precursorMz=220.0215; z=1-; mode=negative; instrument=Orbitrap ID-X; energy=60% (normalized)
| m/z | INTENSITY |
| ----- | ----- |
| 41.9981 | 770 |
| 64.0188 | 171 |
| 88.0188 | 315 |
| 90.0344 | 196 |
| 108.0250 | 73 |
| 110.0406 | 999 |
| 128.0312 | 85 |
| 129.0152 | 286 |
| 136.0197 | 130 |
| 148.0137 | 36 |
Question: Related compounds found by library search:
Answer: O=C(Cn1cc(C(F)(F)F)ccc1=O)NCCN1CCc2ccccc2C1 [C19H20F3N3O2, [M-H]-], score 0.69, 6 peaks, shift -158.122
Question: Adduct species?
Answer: [M-H]-
Question: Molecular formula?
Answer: C8H6F3NO3
Question: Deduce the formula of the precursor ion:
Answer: C8H5F3NO3-
Question: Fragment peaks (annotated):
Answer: 136.0197 C7H3FNO-, 129.0152 C6H3F2O-, 128.0312 C6H4F2N-, 90.0344 C6H4N-, 88.0188 C6H2N-, 64.0188 C4H2N-, 41.9981 CNO-
Question: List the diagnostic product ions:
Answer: 41.9981 = cyanate
Question: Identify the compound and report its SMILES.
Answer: O=C(O)Cn1cc(C(F)(F)F)ccc1=O
